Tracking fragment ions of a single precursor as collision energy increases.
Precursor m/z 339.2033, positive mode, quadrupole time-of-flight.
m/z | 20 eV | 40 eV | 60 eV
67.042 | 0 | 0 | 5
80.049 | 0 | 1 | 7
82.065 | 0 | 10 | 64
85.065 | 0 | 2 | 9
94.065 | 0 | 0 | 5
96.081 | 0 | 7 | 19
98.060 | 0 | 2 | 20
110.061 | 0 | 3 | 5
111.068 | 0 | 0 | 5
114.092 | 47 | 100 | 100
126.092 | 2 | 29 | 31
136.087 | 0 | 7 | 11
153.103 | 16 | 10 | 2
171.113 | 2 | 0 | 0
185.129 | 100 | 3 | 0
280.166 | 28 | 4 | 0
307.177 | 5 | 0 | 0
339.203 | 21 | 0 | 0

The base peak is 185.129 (C9H17N2O2+) when the collision energy is low and 114.092 (C6H12NO+) when it is high.
Q: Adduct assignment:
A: [M+H]+
Q: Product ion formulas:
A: 280.166 C14H22N3O3+, 185.129 C9H17N2O2+, 153.103 C8H13N2O+, 136.087 C7H10N3+, 126.092 C7H12NO+, 114.092 C6H12NO+, 98.060 C5H8NO+, 96.081 C6H10N+
Q: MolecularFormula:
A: C16H26N4O4
Q: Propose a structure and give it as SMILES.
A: O(C)CC1(C(=O)NC)CCCN1Cc1noc(C2CCOCC2)n1
